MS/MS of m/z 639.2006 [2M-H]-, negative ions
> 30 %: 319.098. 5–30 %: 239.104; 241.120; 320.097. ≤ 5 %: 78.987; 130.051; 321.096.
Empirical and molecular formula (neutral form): C12H20N2O6S. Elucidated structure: CS(=O)(=O)N1CCCCC1C(=O)N1CCOC(C(=O)O)C1. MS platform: Bruker timsTOF Pro 2. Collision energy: 20/40/60 eV combined. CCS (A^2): 237.3.
